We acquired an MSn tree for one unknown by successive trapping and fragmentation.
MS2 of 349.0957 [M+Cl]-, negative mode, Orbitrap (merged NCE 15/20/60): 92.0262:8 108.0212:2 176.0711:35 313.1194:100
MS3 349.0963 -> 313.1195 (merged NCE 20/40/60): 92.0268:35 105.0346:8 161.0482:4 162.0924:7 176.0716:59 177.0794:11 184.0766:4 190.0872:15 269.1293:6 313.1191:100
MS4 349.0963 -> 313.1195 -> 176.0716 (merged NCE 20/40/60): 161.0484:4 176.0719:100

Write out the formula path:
C17H18ClN2O4- -(ClH)-> C17H17N2O4- -(C7H7NO2)-> C10H10NO2-
Formula: C17H18N2O4
Smiles: CC(C)(NC(=O)c1cccc(OCc2cccnc2)c1)C(=O)O
